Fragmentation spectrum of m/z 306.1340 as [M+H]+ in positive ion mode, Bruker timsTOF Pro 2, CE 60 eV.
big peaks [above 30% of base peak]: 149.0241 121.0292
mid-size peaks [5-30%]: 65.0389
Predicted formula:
C16H19NO5
Determine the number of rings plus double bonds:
8
Best-matching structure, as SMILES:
CCOC(=O)C1(NC(=O)c2ccc3c(c2)OCO3)CCCC1
